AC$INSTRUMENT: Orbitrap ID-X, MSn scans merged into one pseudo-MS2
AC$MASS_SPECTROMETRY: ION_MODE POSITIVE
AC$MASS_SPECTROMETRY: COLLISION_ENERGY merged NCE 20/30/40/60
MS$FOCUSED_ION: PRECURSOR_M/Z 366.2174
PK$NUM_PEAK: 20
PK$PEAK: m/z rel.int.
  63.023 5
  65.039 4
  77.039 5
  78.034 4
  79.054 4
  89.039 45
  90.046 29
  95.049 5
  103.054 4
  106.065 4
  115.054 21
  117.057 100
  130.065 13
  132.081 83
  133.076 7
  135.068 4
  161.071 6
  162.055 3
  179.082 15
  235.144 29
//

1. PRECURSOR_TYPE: [M+H]+
2. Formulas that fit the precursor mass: C22H27N3O2 (-0.6 ppm), C13H29FN7O2P (-0.9 ppm), C19H31ClF3N (+1.1 ppm), C15H24FN9O (+3.7 ppm); 16 CHNOPSFCl formulas within 5 ppm
3. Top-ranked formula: C22H27N3O2
4. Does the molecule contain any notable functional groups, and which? amide, pyridine
5. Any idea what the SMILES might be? C1CC1c1cc(C(=O)N(CC(C)C)C2CCCc3cccnc32)cc(=O)[nH]1
